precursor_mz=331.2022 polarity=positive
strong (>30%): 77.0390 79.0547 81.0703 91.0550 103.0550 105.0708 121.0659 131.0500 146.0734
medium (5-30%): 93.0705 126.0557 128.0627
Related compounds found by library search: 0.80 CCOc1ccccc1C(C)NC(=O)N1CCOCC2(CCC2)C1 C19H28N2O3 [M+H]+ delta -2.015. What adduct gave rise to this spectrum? [M+H]+. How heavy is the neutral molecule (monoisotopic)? 330.1943. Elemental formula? C19H26N2O3. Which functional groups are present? methoxy; urea; benzene ring; pyrrolidine. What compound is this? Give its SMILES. COc1ccccc1C1(CNC(=O)N2CCC3(CCOC3)C2)CC1. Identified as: N-{[1-(2-methoxyphenyl)cyclopropyl]methyl}-2-oxa-7-azaspiro[4.4]nonane-7-carboxamide. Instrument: Bruker timsTOF Pro 2. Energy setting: 60 eV. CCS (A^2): 180.5.
